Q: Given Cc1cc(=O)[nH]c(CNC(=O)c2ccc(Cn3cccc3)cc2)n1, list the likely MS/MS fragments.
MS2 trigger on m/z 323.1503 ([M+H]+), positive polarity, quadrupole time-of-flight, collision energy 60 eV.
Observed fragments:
1) 184.076 (11) <C12H10NO+>
2) 156.081 (38) <C11H10N+>
3) 155.073 (48) <C11H9N+>
4) 154.066 (77) <C11H8N+>
5) 141.058 (14)
6) 129.070 (29)
7) 128.061 (54)
8) 127.055 (21)
9) 118.042 (59) <C6H4N3+>
10) 117.058 (8) <C8H7N+>
11) 90.047 (100) <C7H6+>
12) 89.039 (60) <C7H5+>
